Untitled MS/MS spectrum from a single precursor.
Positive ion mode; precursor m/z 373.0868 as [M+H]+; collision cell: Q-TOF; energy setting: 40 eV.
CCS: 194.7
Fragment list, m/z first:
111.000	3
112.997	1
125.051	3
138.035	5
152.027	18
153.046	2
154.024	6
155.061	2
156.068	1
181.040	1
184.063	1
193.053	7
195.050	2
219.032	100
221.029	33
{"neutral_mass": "372.0789", "formula": "C18H14ClFN4O2", "smiles": "Cc1c(C(=O)Nc2ccc(C(N)=O)cc2F)cnn1-c1cccc(Cl)c1"}
